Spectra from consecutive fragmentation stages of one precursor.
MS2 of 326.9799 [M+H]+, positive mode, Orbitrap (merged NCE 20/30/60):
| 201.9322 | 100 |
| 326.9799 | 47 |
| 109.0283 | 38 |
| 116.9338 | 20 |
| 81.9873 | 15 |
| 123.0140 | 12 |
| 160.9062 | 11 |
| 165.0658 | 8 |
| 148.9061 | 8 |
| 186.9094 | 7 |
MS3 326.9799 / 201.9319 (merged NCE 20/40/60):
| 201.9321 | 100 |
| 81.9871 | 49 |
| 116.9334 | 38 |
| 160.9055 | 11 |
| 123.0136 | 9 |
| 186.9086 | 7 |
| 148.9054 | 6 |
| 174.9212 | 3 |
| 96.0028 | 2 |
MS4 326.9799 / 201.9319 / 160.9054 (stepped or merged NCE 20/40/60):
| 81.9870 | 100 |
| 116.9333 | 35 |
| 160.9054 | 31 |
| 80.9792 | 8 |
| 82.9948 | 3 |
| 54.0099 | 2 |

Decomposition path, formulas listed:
C12H12BrN2O2S+, minus C6H7NO2 gives C6H5BrNS+, minus C2H3N gives C4H2BrS+
- State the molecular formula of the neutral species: C12H11BrN2O2S
- SMILES: CC(=NNC(=O)c1ccoc1C)c1ccc(Br)s1
